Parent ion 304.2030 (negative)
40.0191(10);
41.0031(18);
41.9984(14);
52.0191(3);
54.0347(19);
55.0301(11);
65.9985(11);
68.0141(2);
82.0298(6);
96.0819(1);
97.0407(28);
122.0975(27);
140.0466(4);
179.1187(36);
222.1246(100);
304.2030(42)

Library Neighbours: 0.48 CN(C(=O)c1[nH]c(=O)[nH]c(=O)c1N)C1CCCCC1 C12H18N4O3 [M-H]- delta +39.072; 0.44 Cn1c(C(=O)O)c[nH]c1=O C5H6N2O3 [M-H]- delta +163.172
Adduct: [M-H]-
Candidate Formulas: C17H27N3O2 (-0.2 ppm), C10H27N9S (-2.4 ppm), C12H28ClN7 (+2.6 ppm), C14H28FN3O3 (-3.9 ppm), C10H24FN9O (+4.9 ppm)
Formula: C17H27N3O2
Precursor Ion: C17H26N3O2-
Groups: pyrimidine
Smiles: CNc1cc(=O)n(C2CCCCC2)c(=O)n1C1CCCCC1
Instrument: Orbitrap ID-X, MSn scans merged into one pseudo-MS2
Collision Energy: NCE 20/40/45/60 merged
